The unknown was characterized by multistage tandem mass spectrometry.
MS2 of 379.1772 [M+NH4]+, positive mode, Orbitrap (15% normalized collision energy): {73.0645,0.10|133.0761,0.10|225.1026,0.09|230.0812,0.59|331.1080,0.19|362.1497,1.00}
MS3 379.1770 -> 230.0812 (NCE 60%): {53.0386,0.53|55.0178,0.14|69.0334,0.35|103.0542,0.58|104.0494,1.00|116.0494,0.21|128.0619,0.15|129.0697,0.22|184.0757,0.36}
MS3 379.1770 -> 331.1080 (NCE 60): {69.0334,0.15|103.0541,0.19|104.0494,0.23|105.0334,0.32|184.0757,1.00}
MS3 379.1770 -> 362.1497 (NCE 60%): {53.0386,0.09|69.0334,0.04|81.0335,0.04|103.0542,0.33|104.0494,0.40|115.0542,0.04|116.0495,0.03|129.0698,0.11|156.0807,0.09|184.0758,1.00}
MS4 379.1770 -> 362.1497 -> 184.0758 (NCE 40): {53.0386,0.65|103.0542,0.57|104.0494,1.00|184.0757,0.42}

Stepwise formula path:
C21H23N4O3+ -(CH8N2)-> C20H15N2O3+
C21H23N4O3+ -(H3N)-> C21H20N3O3+ -(C9H10N2O2)-> C12H10NO+
{"formula": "C21H19N3O3", "smiles": "CNC(=O)c1cccc(NC(=O)c2nc(-c3ccccc3)oc2C2CC2)c1"}
